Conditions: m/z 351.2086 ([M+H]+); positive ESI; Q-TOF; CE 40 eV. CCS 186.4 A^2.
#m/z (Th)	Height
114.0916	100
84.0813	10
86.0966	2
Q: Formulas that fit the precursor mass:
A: C21H31ClO2 (+0.2 ppm), C19H27FN2O3 (+2.1 ppm), C19H30N2O2S (-4.2 ppm); 34 CHNOPSFCl formulas within 10 ppm
Q: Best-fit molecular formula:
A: C19H27FN2O3
Q: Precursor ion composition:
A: C19H28FN2O3+
Q: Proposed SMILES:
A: CCN1CCOCC1C(=O)N1CCC(O)(Cc2cccc(F)c2)CC1
Q: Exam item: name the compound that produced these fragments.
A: 1-(4-ethylmorpholine-3-carbonyl)-4-[(3-fluorophenyl)methyl]piperidin-4-ol
